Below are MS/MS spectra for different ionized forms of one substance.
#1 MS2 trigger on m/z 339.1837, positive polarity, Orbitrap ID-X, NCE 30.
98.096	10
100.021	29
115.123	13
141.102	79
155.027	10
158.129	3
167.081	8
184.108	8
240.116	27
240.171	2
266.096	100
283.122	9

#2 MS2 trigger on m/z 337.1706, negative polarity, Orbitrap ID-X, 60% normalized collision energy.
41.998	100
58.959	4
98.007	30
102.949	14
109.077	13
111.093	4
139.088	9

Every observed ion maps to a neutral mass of 338.1764 from 339.1837 as [M+H]+, 338.1779 from 337.1706 as [M-H]-.
Q: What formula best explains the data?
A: C16H26N4O2S
Q: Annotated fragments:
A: from the [M-H]- precursor, 139.088 C7H11N2O-; 111.093 C6H11N2-; 109.077 C6H9N2-; 98.007 C4H4NS-; 41.998 CNO-
Q: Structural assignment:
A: CC(C)(C)NC(=O)N1CCC(CNC(=O)Nc2cccs2)CC1
